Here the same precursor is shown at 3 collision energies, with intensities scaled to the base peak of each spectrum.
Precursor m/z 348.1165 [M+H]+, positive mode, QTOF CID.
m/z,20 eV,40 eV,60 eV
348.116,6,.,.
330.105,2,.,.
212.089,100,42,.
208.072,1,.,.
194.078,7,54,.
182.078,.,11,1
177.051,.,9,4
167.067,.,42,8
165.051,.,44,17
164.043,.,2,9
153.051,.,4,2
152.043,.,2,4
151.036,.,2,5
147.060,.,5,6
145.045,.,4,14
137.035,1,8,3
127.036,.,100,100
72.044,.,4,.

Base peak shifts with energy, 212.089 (C11H12F2NO+) first, then 127.036 (C7H5F2+) at the top of the ramp.
FRAGMENTS: 212.089 C11H12F2NO+; 194.078 C11H10F2N+; 182.078 C10H10F2N+; 167.067 C10H9F2+; 165.051 C10H7F2+; 145.045 C10H6F+; 127.036 C7H5F2+
FORMULA: C17H15F2N3O3
SMILES: OC1CC(c2ccc(F)c(F)c2)N(Cc2nnc(-c3ccco3)o2)C1
